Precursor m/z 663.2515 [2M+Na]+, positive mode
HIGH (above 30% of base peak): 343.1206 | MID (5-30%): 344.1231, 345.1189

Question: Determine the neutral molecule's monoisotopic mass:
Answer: 320.1307
Question: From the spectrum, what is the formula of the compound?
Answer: C15H20N4O2S
Question: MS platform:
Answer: Bruker timsTOF Pro 2
Question: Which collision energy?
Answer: 20 eV
Question: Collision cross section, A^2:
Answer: 254.0
